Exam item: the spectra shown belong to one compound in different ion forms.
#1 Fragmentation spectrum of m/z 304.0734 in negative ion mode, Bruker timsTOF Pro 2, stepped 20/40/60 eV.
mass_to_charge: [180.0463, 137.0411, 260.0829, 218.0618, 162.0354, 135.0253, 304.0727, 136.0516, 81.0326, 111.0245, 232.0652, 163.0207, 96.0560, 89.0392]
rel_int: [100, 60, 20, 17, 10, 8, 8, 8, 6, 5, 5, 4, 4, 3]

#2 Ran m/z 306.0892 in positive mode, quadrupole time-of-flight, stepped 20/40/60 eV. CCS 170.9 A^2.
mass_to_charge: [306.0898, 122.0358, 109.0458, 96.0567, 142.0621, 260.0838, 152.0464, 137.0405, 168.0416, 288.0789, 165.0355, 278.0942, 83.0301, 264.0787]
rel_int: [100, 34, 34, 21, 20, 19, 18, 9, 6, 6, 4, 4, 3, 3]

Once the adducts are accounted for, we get 305.0807 from 304.0734 as [M-H]-; 305.0819 from 306.0892 as [M+H]+.
Q: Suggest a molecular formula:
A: C14H12FN3O4
Q: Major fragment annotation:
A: from the [M+H]+ precursor, 288.0789 C14H11FN3O3+; 260.0838 C13H11FN3O2+; 165.0355 C9H6FO2+; 137.0405 C8H6FO+; 109.0458 C7H6F+
Q: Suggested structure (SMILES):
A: O=C(O)Cn1ccc(NC(=O)C2Cc3cccc(F)c3O2)n1
Q: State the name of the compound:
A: 2-[3-(7-fluoro-2,3-dihydro-1-benzofuran-2-amido)-1H-pyrazol-1-yl]acetic acid
